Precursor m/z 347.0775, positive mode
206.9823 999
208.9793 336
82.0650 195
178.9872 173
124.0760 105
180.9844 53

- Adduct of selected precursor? [M+H]+
- Possible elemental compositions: C15H14ClF3N2O2 (+1.8 ppm), C11H16F2O10 (-2.7 ppm), C9H19ClN4O6S (-3.4 ppm), C17H13F2N2O2P (+5.6 ppm), C11H10ClF3N8 (+9.6 ppm); 115 CHNOPSFCl formulas within 10 ppm
- Composition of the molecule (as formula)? C15H14ClF3N2O2
- Fragmentation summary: 206.9823 C8H3ClF3O+, 178.9872 C7H3ClF3+, 124.0760 C7H10NO+, 82.0650 C5H8N+
- Number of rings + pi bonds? 8
- Functional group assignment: amide, benzene ring, trifluoromethyl, aryl chloride
- Annotated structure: Cc1noc(C)c1CCNC(=O)c1ccc(Cl)c(C(F)(F)F)c1
- Instrument: Bruker timsTOF Pro 2
- Collision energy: 40 eV
- Collision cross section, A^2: 176.3
